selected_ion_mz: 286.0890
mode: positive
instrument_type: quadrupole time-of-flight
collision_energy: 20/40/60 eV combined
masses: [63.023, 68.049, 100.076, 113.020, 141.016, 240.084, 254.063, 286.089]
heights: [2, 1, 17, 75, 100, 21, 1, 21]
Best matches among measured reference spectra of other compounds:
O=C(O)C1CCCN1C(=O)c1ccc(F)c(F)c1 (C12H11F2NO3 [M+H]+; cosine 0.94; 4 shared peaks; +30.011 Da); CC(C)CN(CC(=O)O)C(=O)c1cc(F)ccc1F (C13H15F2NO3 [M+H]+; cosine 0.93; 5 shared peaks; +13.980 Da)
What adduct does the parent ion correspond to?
[M+H]+
Formula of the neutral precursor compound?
C13H13F2NO4
Translate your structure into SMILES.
COC1(C(=O)O)CCN(C(=O)c2cc(F)cc(F)c2)C1
